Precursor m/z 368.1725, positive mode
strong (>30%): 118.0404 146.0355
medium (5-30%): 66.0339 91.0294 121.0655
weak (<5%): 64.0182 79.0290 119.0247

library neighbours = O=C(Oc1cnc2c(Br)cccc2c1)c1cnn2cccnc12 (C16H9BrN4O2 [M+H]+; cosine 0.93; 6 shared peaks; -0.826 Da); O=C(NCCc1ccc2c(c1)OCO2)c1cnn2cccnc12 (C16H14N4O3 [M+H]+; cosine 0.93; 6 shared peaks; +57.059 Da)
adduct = [M+H]+
formula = C19H21N5O3
fragments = 146.0355 C7H4N3O+; 121.0655 C8H9O+; 118.0404 C6H4N3+; 66.0339 C4H4N+; 64.0182 C4H2N+
diagnostic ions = 121.0655 = methoxybenzyl
rdbe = 12
smiles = COc1ccc(CC(C)CNC(=O)c2ccnc3c(C(N)=O)cnn23)cc1
name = N7-[3-(4-methoxyphenyl)-2-methylpropyl]pyrazolo[1,5-a]pyrimidine-3,7-dicarboxamide
instrument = Bruker timsTOF Pro 2
collision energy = 60 eV
ccs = 178.3
